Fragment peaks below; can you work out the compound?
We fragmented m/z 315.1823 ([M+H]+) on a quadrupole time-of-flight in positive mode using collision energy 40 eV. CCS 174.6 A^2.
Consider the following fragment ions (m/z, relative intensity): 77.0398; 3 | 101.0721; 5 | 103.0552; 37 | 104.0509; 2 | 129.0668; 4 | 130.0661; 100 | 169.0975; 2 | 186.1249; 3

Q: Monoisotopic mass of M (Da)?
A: 314.1743
Q: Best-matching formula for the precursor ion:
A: C17H23N4O2+
Q: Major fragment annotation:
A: 130.0661 C9H8N+, 129.0668 C5H9N2O2+, 103.0552 C8H7+, 101.0721 C4H9N2O+, 77.0398 C6H5+
Q: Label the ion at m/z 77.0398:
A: C6H5+
Q: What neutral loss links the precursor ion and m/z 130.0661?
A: C8H15N3O2
Q: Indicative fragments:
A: 77.0398 = phenyl
Q: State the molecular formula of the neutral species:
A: C17H22N4O2
Q: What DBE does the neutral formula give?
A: 9
Q: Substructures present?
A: amide; lactam; tertiary amine; nitrile; benzene ring; piperazine
Q: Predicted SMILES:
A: CCN(CC(=O)N1CCNC(=O)C1)C(C)c1ccc(C#N)cc1
